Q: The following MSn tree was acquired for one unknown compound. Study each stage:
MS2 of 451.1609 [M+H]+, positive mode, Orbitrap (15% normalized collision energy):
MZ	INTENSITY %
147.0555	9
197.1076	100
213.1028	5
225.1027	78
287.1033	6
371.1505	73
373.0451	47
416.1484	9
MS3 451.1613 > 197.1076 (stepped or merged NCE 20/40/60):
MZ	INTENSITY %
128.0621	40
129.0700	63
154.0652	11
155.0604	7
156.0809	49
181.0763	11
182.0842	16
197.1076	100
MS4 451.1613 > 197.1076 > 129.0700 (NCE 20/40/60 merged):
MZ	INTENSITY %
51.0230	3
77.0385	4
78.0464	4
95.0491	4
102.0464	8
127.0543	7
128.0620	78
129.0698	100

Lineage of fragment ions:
C23H23N4O6+ -(C10H10N2O6)-> C13H13N2+
Question: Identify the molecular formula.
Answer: C23H22N4O6
Question: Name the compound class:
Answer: Benzodiazines
Question: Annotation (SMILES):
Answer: CC1(C)C(=O)N2c3ccccc3C(O)(CC(C(=O)O)n3cnc4ccccc4c3=O)C2N1O
